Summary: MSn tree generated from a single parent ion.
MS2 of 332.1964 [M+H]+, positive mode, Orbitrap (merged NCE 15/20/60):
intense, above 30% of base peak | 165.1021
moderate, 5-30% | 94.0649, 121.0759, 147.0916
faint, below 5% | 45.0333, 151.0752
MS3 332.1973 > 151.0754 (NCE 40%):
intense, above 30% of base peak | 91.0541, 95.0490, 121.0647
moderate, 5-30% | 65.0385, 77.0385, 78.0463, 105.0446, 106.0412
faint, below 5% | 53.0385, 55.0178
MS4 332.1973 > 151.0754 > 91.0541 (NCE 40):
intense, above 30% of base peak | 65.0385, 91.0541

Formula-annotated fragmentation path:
C18H26N3O3+ -(C9H15N3O)-> C9H11O2+ -(C2H4O2)-> C7H7+
FORMULA: C18H25N3O3
SMILES: COc1ccc(OC)c(CNC2CCCc3c2cnn3CCO)c1
